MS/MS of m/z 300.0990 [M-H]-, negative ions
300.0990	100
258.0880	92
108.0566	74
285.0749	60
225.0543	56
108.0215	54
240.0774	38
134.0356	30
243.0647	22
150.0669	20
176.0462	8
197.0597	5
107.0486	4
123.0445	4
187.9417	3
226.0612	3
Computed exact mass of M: 301.1063
Which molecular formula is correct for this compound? C15H15N3O4
Neutral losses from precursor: CH3 (a methyl radical) to 285.0749, C2H2O (ketene) to 258.0880
Structural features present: amide, methoxy, benzene ring, pyridine
Which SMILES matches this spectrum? COc1ccc(Oc2ncccc2NC(C)=O)c(C(N)=O)c1
Instrument: Orbitrap ID-X
Which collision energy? merged NCE 20/30/60
